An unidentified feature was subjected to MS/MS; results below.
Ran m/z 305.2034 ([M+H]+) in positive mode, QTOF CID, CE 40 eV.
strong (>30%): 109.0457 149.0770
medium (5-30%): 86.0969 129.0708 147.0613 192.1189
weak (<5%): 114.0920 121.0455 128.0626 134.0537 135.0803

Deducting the [M+H]+ adduct from the precursor gives 305.2034 - 1.0073 = 304.1961 Da.
Tolerance 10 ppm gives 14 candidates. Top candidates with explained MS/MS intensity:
C18H25FN2O +3.4 ppm, 100%
C8H23F3N8O +4.7 ppm, 10%
C11H22F2N8 +8.5 ppm, 35%
C13H28N4O2S +9.3 ppm, 12%
Formula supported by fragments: C18H25FN2O, +3.4 ppm, RDBE 7.
Proposed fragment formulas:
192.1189 C12H15FN+, loss of C6H11NO
149.0770 C10H10F+, loss of C8H16N2O
147.0613 C10H8F+, loss of C8H18N2O
109.0457 C7H6F+, loss of C11H20N2O; fluorobenzyl
86.0969 C5H12N+, loss of C13H14FNO
The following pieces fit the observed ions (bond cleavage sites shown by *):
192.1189 *C(C)NC1CC(c2ccccc2F)C1
149.0770 *C1CC(c2ccccc2F)C1
147.0613 *C1CC(c2ccccc2F)C1
109.0457 *C(*)c1ccccc1F
On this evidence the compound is (2S)-2-{[3-(2-fluorophenyl)cyclobutyl]amino}-1-(piperidin-1-yl)propan-1-one (C18H25FN2O), SMILES CC(NC1CC(c2ccccc2F)C1)C(=O)N1CCCCC1.
Note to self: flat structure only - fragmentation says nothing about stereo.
